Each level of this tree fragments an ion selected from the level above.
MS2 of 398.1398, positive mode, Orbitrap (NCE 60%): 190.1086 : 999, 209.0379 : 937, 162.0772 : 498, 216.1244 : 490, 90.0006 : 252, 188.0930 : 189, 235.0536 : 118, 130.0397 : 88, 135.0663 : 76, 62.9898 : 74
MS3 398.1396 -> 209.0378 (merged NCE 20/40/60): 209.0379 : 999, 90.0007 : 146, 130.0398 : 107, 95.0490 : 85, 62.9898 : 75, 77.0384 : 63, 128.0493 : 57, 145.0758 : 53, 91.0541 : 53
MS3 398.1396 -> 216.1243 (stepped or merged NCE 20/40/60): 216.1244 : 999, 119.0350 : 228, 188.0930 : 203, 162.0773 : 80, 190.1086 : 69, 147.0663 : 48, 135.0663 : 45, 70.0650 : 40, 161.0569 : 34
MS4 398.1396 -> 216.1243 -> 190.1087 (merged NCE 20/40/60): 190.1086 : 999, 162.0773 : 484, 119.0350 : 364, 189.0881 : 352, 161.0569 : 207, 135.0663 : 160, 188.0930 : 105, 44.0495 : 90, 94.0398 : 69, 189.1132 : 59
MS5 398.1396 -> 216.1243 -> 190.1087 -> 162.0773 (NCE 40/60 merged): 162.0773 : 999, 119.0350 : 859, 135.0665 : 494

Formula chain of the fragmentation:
C18H20N7O2S+ -(C9H11N5)-> C9H9N2O2S+
C18H20N7O2S+ -(C7H6N2O2S)-> C11H14N5+ -(C2H2)-> C9H12N5+ -(C2H4)-> C7H8N5+
Adduct: [M+H]+
Formula: C18H19N7O2S
Smiles: CCn1cnc2c(N3CCN(C4=NS(=O)(=O)c5ccccc54)CC3)ncnc21
